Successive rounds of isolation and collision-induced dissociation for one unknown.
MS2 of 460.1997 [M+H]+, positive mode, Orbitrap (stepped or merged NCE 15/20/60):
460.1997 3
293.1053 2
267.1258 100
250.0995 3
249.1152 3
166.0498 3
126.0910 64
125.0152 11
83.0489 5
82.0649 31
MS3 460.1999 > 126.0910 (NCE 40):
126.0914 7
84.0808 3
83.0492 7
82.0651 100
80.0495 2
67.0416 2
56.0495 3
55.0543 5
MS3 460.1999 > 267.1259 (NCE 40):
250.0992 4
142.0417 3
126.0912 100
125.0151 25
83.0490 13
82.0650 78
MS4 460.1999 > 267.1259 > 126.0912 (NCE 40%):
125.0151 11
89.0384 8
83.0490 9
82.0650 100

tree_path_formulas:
C24H31ClN3O4+ -(C17H19ClN2O3)-> C7H12NO+
C24H31ClN3O4+ -(C10H11NO3)-> C14H20ClN2O+ -(C7H8ClN)-> C7H12NO+
{"formula": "C24H30ClN3O4", "smiles": "CCOC(=O)c1c(C)[nH]c(C(=O)N2CCC(CC(=O)NCc3ccccc3Cl)CC2)c1C"}
